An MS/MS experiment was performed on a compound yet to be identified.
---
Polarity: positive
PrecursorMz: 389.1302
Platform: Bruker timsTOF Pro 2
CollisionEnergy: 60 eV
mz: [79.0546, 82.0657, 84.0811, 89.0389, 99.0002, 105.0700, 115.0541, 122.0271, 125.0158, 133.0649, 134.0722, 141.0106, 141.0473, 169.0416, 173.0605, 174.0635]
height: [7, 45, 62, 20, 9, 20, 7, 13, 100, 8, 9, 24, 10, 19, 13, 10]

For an [M+H]+ ion, the uncharged species has mass 389.1302 - 1.0073 = 388.1229 Da.
formula_candidates=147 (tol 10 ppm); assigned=C17H25ClN2O4S; error=+1.5 ppm; rdbe=6
Explained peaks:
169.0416 C9H10ClO+, loss of C8H16N2O3S
141.0106 C7H6ClO+, loss of C10H20N2O3S
125.0158 C7H6Cl+, loss of C10H20N2O4S; chlorobenzyl
105.0700 C8H9+, loss of C9H17ClN2O4S
89.0389 C7H5+, loss of C10H21ClN2O4S
84.0811 C5H10N+, loss of C12H16ClNO4S; tetrahydropyridinium (piperidine type)
82.0657 C5H8N+, loss of C12H18ClNO4S
Rough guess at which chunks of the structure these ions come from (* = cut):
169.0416 *C(C)Oc1ccc(Cl)cc1C
141.0106 *Oc1ccc(Cl)cc1C
125.0158 *c1ccc(Cl)cc1C
89.0389 *c1ccc(*)c(C)c1
Best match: CCS(=O)(=O)N1CCC(NC(=O)C(C)Oc2ccc(Cl)cc2C)CC1 [C17H25ClN2O4S]
